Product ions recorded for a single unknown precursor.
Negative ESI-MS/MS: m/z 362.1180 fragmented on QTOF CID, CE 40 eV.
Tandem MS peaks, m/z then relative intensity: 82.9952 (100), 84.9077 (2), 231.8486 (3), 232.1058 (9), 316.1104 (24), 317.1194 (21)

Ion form [M+HCOO]-; neutral M computed as 362.1180 - 44.9982 = 317.1198.
49 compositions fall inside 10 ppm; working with C16H19N3O2S (0.0 ppm; RDBE 9).
Top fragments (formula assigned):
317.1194 C16H19N3O2S-, loss of CHO2
316.1104 C16H18N3O2S-, loss of formic acid from the adduct (CH2O2)
82.9952 C4H3S-, loss of C13H17N3O4
Pieces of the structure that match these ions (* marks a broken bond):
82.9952 *c1ccsc1
Assigned: N-[1-(1-methyl-1H-pyrrole-3-carbonyl)piperidin-4-yl]thiophene-3-carboxamide / C16H19N3O2S / Cn1ccc(C(=O)N2CCC(NC(=O)c3ccsc3)CC2)c1
